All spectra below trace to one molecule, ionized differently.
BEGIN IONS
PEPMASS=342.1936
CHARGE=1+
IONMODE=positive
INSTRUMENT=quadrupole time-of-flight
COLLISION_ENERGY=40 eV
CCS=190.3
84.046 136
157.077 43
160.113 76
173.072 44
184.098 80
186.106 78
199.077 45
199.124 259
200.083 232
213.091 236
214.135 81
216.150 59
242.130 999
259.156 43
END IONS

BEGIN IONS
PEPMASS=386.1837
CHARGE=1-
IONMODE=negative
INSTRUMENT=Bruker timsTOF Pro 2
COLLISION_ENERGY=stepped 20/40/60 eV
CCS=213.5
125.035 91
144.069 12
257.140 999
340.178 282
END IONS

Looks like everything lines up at 341.1863 from 342.1936 as [M+H]+; 341.1855 from 386.1837 as [M+HCOO]- neutral.
- Molecular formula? C18H23N5O2
- Note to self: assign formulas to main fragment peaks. from the [M+H]+ precursor, 242.130 C14H16N3O+; 214.135 C13H16N3+; 200.083 C11H10N3O+; 199.124 C13H15N2+; 84.046 C4H6NO+
- Can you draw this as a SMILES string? C1(=O)CC(NC(=O)Nc2cnn(-c3ccc(C)cc3)c2CCC)CN1
